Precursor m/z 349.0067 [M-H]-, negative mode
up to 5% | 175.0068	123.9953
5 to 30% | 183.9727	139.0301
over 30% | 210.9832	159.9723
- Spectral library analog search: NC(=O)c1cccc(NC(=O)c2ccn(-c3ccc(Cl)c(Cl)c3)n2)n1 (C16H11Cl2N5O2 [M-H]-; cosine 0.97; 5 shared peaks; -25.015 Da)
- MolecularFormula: C15H9Cl2FN4O
- Main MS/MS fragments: 210.9832 C9H5Cl2N2-, 139.0301 C9H3N2-
- What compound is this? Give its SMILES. O=C(Nc1ccc(F)nc1)c1ccn(-c2ccc(Cl)c(Cl)c2)n1
- Instrument: Bruker timsTOF Pro 2
- Which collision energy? 40 eV
- CCS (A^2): 192.8
